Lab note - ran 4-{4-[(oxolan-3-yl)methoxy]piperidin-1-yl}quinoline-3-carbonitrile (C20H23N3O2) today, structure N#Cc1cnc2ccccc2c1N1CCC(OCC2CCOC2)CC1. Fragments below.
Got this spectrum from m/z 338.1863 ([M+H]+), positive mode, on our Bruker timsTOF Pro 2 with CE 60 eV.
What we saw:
128.049 5 C9H6N+
154.053 11 C10H6N2+
155.061 13 C10H7N2+
168.069 3 C11H8N2+
169.077 3 C11H9N2+
170.072 4 C10H8N3+
180.056 4 C11H6N3+
181.064 87
182.072 100 C11H8N3+
194.073 4 C12H8N3+
219.092 3 C15H11N2+
220.088 3 C14H10N3+
Ion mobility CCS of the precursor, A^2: 177.2
